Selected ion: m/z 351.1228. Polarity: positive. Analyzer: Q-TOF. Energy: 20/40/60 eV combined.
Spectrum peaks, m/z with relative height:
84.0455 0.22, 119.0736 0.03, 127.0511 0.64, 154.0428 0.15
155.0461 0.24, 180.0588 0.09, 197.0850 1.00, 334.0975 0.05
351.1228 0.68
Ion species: [M+H]+. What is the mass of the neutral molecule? 350.1146. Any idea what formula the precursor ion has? C16H20ClN4O3+. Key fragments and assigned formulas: 197.0850 C10H14ClN2+; 127.0511 C5H7N2O2+; 84.0455 C4H6NO+. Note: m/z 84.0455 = C4H6NO+. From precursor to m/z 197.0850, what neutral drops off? C6H6N2O3. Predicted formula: C16H19ClN4O3. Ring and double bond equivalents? 9. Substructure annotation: amide; imide; secondary amine; urea; benzene ring; piperazine; aryl chloride. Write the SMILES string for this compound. O=C1CCN(CC(=O)N2CCNCC2c2cccc(Cl)c2)C(=O)N1. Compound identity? 1-{2-[2-(3-chlorophenyl)piperazin-1-yl]-2-oxoethyl}-1,3-diazinane-2,4-dione.
